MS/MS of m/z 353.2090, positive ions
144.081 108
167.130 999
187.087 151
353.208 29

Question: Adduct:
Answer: [M+H]+
Question: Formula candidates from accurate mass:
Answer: C19H24N6O (+1.6 ppm), C18H28F4O2 (-2.3 ppm), C15H30ClFN4O2 (-6.8 ppm), C17H34Cl2N2O (-8.8 ppm), C11H25FN8O4 (+9.8 ppm); 37 CHNOPSFCl formulas within 10 ppm
Question: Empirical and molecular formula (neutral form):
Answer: C19H24N6O
Question: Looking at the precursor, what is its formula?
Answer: C19H25N6O+
Question: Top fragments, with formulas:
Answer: 187.087 C11H11N2O+; 167.130 C8H15N4+; 144.081 C10H10N+
Question: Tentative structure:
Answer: c12ccccc1cc(CCNC(=O)N1CCN(c3cc(C)[nH]n3)CC1)[nH]2
Question: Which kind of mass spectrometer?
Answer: Bruker timsTOF Pro 2
Question: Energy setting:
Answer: 20 eV
Question: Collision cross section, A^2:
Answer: 177.9
